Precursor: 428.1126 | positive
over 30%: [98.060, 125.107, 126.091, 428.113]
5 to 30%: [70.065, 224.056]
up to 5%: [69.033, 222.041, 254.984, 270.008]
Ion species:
[M+H]+
Neutral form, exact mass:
427.1058
Candidate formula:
C18H25N3O3S3
Best-matching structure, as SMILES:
N(CCCN1CCCC1=O)S(=O)(=O)c1cc(-c2nc(C(C)(C)C)cs2)cs1
MS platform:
Orbitrap ID-X
Energy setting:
stepped or merged NCE 20/45/60
